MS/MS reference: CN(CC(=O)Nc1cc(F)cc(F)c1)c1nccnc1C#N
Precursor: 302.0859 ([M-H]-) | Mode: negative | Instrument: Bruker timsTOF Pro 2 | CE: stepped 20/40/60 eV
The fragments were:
```
pic 88.019 / 0.08
pic 104.026 / 0.14
pic 105.034 / 0.05
pic 108.025 / 0.05
pic 117.021 / 0.10
pic 128.032 / 0.72
pic 132.045 / 0.31
pic 133.052 / 1.00
pic 147.031 / 0.05
pic 154.010 / 0.07
pic 218.053 / 0.03
pic 247.081 / 0.17
pic 260.052 / 0.18
pic 275.076 / 0.55
pic 302.087 / 0.42
```
CCS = 166.7
